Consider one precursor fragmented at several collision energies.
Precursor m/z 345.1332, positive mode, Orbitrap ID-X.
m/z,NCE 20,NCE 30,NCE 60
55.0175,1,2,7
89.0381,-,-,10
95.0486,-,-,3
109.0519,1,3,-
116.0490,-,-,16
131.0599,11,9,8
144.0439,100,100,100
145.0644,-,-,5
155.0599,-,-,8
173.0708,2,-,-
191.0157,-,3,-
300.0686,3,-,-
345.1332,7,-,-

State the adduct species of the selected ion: [M+H]+
Chemical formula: C20H16N4O2
SMILES: O=C(c1cc2ccccc2[nH]1)N1CC(c2nc(-c3ccccc3)no2)C1
